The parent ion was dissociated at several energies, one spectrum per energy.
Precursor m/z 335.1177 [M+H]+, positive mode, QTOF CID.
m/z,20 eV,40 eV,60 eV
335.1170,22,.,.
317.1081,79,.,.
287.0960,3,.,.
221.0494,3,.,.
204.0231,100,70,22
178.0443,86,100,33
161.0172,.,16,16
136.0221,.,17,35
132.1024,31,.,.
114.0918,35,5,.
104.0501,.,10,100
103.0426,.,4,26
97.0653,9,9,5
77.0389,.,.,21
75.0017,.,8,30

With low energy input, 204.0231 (C9H6N3OS+) is the prominent product ion; with high energy input, 104.0501 (C7H6N+) is.
Question: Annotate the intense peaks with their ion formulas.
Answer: 317.1081 C15H17N4O2S+; 204.0231 C9H6N3OS+; 178.0443 C8H8N3S+; 161.0172 C8H5N2S+; 132.1024 C6H14NO2+; 114.0918 C6H12NO+; 104.0501 C7H6N+; 103.0426 C7H5N+
Question: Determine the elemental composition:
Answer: C15H18N4O3S
Question: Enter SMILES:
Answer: O=C(NCC1(O)CCOCC1)Nc1nnc(-c2ccccc2)s1
Question: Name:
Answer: 1-[(4-hydroxyoxan-4-yl)methyl]-3-(5-phenyl-1,3,4-thiadiazol-2-yl)urea
